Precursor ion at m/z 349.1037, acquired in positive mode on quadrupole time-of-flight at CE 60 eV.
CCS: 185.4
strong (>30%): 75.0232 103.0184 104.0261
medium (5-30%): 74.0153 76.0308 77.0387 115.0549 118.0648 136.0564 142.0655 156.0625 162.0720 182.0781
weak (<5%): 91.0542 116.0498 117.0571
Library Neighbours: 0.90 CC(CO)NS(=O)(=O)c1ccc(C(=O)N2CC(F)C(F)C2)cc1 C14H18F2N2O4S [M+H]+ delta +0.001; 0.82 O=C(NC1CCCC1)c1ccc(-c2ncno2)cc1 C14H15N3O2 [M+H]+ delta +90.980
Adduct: [M+H]+
Neutral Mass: 348.0955
Formula: C14H18F2N2O4S
Fragments: 182.0781 C10H10F2N+; 136.0564 C5H8F2NO+; 118.0648 C8H8N+; 104.0261 C7H4O+; 77.0387 C6H5+; 76.0308 C6H4+; 75.0232 C6H3+; 74.0153 C6H2+
Smiles: CC(O)CNS(=O)(=O)c1ccc(C(=O)N2CC(F)C(F)C2)cc1
